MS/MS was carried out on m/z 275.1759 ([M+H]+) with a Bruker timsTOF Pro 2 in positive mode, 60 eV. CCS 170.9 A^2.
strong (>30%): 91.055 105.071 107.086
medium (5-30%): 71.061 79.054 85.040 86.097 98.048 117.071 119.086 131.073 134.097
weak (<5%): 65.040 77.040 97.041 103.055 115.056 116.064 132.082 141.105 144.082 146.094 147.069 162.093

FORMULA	C16H22N2O2
SMILES	c1cc(C2NC(=O)C(CC(C)C)NC2=O)cc(C)c1C
